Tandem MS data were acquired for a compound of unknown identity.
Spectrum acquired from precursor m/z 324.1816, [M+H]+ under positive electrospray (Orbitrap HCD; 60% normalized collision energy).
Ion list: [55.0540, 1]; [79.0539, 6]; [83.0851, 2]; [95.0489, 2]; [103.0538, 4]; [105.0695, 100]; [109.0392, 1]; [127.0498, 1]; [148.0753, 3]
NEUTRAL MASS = 323.1746
PRECURSOR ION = C18H22N5O+
FRAGMENTS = 105.0695 C8H9+; 103.0538 C8H7+; 79.0539 C6H7+
FORMULA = C18H21N5O
RDBE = 11
GROUPS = amide; benzene ring; pyrazole
SMILES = Cc1ccccc1Cn1nc(C)c(NC(=O)c2ccn(C)n2)c1C
